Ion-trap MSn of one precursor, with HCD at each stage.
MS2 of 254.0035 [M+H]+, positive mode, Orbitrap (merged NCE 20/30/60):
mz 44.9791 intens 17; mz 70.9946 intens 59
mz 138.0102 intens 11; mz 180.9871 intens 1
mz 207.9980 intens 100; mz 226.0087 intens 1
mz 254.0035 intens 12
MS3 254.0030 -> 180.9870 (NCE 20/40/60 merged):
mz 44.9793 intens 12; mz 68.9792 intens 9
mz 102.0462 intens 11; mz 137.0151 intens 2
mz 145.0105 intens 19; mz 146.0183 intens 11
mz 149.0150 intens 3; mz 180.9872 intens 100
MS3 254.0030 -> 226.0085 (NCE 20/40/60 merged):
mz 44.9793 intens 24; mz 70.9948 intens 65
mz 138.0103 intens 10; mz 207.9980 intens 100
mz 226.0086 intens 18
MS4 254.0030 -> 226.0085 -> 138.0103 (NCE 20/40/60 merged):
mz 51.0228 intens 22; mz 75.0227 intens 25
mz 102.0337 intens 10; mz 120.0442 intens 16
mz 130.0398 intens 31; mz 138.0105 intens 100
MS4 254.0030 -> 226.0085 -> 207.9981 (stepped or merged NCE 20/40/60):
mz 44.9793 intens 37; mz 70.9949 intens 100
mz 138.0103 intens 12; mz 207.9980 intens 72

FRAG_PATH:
C11H9ClNO2S+ -(CO)-> C10H9ClNOS+ -(H2O)-> C10H7ClNS+
1. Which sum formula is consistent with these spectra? C11H8ClNO2S
2. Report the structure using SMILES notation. O=C(O)Cc1csc(-c2ccccc2Cl)n1
